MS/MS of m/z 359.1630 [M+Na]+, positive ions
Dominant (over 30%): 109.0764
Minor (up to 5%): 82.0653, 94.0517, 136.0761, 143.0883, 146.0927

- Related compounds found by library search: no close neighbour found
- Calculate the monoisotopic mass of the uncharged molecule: 336.1732
- Candidate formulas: C15H30ClN2O2P (+1.3 ppm), C15H24N6OS (+1.6 ppm), C17H24F4O2 (+7.5 ppm); 36 CHNOPSFCl formulas within 10 ppm
- what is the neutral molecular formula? C15H24N6OS
- State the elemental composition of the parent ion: C15H24N6NaOS+
- SMILES: CCc1nnc(NC(=O)NC(C)c2cn(C(C)(C)C)nc2C)s1
- MS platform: Bruker timsTOF Pro 2
- CE: 60 eV
- CCS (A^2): 192.3
